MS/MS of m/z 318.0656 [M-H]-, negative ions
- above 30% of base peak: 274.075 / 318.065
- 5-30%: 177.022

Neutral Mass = 319.0724
Candidate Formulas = C12H17NO7S (+1.0 ppm), C15H14ClN3O3 (+1.6 ppm), C13H13N5O3S (-3.2 ppm), C16H9N5O3 (+7.3 ppm); 69 CHNOPSFCl formulas within 10 ppm
Formula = C15H14ClN3O3
Fragments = 274.075 C14H13ClN3O-; 177.022 C9H6ClN2-
Smiles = c1ccc(Cl)c(-c2cc(C(=O)N3CCCC3C(=O)O)n[nH]2)c1
Instrument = Bruker timsTOF Pro 2
Collision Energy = 20 eV
Ccs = 174.7
